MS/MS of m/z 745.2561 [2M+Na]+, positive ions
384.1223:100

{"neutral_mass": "361.1326", "formula": "C19H20FNO5", "fragments": "384.1223 C19H20FNNaO5+", "instrument": "Bruker timsTOF Pro 2", "collision_energy": "20/40/60 eV combined", "ccs": "272.4"}
